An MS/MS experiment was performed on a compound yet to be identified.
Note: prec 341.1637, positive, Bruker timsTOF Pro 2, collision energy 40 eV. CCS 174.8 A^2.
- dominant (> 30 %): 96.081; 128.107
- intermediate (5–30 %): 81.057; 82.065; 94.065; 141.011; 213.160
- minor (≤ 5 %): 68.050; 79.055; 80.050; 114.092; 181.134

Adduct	[M+H]+
Formula	C17H25ClN2O3
Smiles	COC1CC(CN(C)C(=O)CCOc2ccccc2Cl)N(C)C1
